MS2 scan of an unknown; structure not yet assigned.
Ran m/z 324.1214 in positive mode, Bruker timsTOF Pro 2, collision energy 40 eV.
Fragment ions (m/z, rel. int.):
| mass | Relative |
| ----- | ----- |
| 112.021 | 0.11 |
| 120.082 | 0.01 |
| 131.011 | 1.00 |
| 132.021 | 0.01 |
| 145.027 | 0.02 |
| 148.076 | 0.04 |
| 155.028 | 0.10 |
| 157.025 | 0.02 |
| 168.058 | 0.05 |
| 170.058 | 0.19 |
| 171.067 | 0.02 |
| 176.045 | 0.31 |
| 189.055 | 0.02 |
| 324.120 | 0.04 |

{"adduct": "[M+Na]+", "precursor_ion": "C17H19NNaO4+", "formula": "C17H19NO4", "smiles": "CN(C(=O)COc1ccccc1OCCO)c1ccccc1", "name": "2-[2-(2-hydroxyethoxy)phenoxy]-N-methyl-N-phenylacetamide"}
